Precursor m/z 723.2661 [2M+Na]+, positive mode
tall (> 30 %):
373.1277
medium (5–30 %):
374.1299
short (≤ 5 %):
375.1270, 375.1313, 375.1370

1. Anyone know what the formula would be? C19H18N4O3
2. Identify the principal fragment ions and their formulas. 373.1277 C19H18N4NaO3+
3. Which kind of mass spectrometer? Bruker timsTOF Pro 2
4. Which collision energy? 20 eV
5. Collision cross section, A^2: 250.6
